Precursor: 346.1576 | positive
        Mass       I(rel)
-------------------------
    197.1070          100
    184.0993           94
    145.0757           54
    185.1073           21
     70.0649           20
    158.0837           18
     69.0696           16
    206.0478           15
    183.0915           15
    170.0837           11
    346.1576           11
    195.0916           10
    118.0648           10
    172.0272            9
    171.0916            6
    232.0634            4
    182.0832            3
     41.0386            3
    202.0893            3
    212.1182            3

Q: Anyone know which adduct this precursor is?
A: [M+H]+
Q: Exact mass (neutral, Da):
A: 345.1511
Q: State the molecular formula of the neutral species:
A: C18H23N3O2S
Q: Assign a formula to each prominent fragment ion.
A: 197.1070 C13H13N2+; 185.1073 C12H13N2+; 184.0993 C12H12N2+; 183.0915 C12H11N2+; 158.0837 C10H10N2+; 145.0757 C9H9N2+; 70.0649 C4H8N+; 69.0696 C5H9+
Q: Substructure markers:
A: 70.0649 = pyrrolinium (proline/pyrrolidine immonium)
Q: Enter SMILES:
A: O=S(=O)(CCC1CC1)N1CCCC1c1ncc(-c2ccccc2)[nH]1
Q: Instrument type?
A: Orbitrap ID-X
Q: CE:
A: 45% (normalized)
